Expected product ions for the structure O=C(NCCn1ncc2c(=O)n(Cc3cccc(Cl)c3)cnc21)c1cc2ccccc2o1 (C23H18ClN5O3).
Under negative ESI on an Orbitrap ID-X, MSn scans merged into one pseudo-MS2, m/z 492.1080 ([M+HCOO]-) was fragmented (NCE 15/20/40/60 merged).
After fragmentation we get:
mz_array = [41.9984, 44.9977, 65.9985, 117.0346, 134.0235, 259.0392, 446.1027];
intensity_array = [3, 45, 8, 5, 84, 100, 18];
assignment = ["CNO-", "", "", "C8H5O-", "", "C12H8ClN4O-", "C23H17ClN5O3-"]
